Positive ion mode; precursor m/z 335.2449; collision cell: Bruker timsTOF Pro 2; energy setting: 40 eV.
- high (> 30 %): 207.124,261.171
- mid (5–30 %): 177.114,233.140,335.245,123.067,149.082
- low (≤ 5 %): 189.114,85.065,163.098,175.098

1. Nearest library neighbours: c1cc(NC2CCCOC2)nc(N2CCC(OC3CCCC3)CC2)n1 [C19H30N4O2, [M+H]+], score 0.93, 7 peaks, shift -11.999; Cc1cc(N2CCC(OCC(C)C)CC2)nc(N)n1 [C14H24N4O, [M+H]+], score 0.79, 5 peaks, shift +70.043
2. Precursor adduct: [M+H]+
3. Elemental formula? C18H30N4O2
4. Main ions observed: 261.171 C14H21N4O+, 207.124 C10H15N4O+, 177.114 C9H13N4+
5. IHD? 6
6. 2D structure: CC(C)COC1CCN(c2nccc(NC3CCCOC3)n2)CC1
